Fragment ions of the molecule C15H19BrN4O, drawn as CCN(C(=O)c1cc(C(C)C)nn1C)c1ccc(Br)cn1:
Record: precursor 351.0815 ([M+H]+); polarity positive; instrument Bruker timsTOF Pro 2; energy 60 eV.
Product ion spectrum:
[81.0449,15] | [108.0684,21] | [109.0397,20] | [151.0871,55] | [155.9448,100] | [198.9506,28]
CCS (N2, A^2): 172.8
